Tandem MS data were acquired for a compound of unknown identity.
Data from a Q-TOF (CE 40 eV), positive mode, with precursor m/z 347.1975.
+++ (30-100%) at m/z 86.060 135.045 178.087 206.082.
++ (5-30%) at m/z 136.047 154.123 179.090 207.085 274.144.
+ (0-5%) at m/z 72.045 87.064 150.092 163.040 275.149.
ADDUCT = [M+H]+
NEUTRAL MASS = 346.1893
PRECURSOR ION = C19H27N2O4+
FRAGMENTS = 274.144 C16H20NO3+; 206.082 C11H12NO3+; 178.087 C10H12NO2+; 163.040 C9H7O3+; 154.123 C9H16NO+; 150.092 C9H12NO+; 135.045 C8H7O2+; 86.060 C4H8NO+
FORMULA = C19H26N2O4
RDBE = 8
GROUPS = amide; benzene ring; piperidine
NAME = N,N-dimethyl-2-(2-{2-oxa-7-azaspiro[4.5]decane-7-carbonyl}phenoxy)acetamide
SMILES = CN(C)C(=O)COc1ccccc1C(=O)N1CCCC2(CCOC2)C1
